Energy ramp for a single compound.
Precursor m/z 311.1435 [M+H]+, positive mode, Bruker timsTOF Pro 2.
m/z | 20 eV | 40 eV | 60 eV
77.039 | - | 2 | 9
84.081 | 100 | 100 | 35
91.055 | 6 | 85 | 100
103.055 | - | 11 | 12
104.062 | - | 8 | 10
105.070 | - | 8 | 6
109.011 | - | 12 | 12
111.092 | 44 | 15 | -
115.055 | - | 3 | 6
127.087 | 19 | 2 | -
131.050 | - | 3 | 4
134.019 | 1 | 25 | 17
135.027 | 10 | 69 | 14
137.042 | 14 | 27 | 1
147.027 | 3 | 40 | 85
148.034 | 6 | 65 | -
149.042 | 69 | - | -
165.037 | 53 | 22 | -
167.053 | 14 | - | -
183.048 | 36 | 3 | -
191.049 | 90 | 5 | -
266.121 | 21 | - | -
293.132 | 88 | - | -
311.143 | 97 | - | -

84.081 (C5H10N+) dominates at low energy and 91.055 (C7H7+) at high energy.
{"fragments": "293.132 C15H21N2O2S+, 266.121 C14H20NO2S+, 183.048 C9H11O2S+, 167.053 C9H11OS+, 165.037 C9H9OS+, 137.042 C8H9S+, 135.027 C8H7S+, 127.087 C6H11N2O+", "formula": "C15H22N2O3S", "smiles": "CC(C)c1ccccc1S(=O)(=O)NC1CCCCNC1=O", "name": "N-(2-oxoazepan-3-yl)-2-(propan-2-yl)benzene-1-sulfonamide"}
